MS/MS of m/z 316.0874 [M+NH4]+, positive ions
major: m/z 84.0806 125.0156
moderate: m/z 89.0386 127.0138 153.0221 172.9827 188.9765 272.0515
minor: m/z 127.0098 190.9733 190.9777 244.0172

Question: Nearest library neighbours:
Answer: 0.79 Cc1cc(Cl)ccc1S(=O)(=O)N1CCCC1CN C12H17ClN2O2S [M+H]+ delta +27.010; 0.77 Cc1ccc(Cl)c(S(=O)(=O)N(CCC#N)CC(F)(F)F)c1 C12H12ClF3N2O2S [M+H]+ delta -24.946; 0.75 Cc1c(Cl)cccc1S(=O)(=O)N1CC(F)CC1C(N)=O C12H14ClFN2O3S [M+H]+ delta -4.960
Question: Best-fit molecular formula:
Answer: C13H15ClN2O2S
Question: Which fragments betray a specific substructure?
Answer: 125.0156 = chlorobenzyl
Question: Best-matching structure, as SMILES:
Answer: Cc1ccc(Cl)c(S(=O)(=O)N(C)C2(C#N)CCC2)c1
Question: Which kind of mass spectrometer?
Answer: Bruker timsTOF Pro 2
Question: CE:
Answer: 40 eV
Question: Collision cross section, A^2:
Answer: 171.8
